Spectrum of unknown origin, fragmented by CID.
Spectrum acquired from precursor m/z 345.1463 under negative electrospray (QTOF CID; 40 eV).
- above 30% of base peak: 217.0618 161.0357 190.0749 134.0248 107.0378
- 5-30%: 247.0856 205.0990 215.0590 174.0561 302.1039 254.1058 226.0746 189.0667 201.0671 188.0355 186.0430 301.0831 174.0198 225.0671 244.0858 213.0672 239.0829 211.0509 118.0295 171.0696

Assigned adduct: [M-H]-. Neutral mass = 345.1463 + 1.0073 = 346.1536 Da.
Tolerance 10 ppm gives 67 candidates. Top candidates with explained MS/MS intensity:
C18H22N2O5 +2.0 ppm, 100%
C11H20ClFN10 -2.7 ppm, 96%
C16H27FN2OS2 -3.8 ppm, 94%
C16H19FN6O2 -5.1 ppm, 94%
Assigned: C18H22N2O5; ppm error +2.0; rings + double bonds 9.
Explained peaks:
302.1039 C16H16NO5-, loss of C2H5N
217.0618 C11H9N2O3-, loss of C7H12O2
205.0990 C11H13N2O2-, loss of C7H8O3
190.0749 C10H10N2O2-, loss of C8H11O3
174.0561 C10H8NO2-, loss of C8H13NO3
161.0357 C8H5N2O2-, loss of C10H16O3
107.0378 C6H5NO-, loss of C12H16NO4
Candidate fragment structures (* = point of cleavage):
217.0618 *Oc1ccc(NC(*)=O)c(C(=O)NC2CC2)c1
205.0990 *Nc1ccc(OC)cc1C(=O)NC1CC1
190.0749 *Nc1ccc(O*)cc1C(=O)NC1CC1
174.0561 *Oc1ccc(*)c(C(=O)NC2CC2)c1
This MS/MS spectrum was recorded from COC(=O)C1CC(C(=O)Nc2ccc(OC)cc2C(=O)NC2CC2)C1, which has the formula C18H22N2O5.
